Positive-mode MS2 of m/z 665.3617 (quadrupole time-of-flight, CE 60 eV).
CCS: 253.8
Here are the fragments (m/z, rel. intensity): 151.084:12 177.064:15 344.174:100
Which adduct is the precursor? [2M+Na]+. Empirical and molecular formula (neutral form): C17H24FN3O2. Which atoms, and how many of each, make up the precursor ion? C34H48F2N6NaO4+. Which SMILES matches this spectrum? CC(C)(CNC(=O)NCC(=O)N1CCCC1)c1cccc(F)c1.
